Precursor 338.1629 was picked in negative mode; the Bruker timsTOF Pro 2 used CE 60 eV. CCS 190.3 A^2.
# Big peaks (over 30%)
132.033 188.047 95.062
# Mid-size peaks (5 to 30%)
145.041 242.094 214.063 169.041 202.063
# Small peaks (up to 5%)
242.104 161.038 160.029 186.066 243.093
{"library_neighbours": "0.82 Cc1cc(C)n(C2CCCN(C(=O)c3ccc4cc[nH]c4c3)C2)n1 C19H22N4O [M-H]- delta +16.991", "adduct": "[M-H]-", "neutral_mass": "339.1695", "formula": "C18H21N5O2", "fragments": "188.047 C9H6N3O2-; 145.041 C8H5N2O-; 95.062 C5H7N2-", "smiles": "Cc1cc(C)n(C2CCCN(C(=O)c3ccc4[nH]c(=O)[nH]c4c3)C2)n1", "name": "5-[3-(3,5-dimethyl-1H-pyrazol-1-yl)piperidine-1-carbonyl]-2,3-dihydro-1H-1,3-benzodiazol-2-one"}
